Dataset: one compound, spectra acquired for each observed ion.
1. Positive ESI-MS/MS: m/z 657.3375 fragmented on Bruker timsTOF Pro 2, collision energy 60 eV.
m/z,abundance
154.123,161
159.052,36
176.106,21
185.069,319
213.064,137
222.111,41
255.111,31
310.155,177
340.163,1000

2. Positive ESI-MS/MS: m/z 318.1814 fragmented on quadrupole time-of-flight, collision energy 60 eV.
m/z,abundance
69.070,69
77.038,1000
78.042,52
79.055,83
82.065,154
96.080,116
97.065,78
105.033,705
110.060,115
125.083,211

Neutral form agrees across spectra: 317.1741 from 657.3375 as [2M+Na]+, 317.1741 from 318.1814 as [M+H]+.
Formula	C17H23N3O3
Fragments	from the [M+H]+ precursor, 125.083 C7H11NO+; 110.060 C6H8NO+; 96.080 C6H10N+; 82.065 C5H8N+; 77.038 C6H5+
Smiles	CC(c1nnc(-c2ccccc2)o1)N(C)CC1(O)CCOCC1
